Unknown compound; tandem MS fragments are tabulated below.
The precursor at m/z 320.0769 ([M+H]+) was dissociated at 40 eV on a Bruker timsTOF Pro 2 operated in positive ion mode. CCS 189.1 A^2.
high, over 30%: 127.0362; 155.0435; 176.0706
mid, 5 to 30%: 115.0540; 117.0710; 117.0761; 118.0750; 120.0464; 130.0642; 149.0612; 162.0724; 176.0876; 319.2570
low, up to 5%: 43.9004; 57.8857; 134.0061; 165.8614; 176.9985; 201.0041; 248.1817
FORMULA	C13H15F2NO4S
SMILES	Cc1ccc(S(=O)(=O)NC2CCC(C(=O)O)C2)c(F)c1F
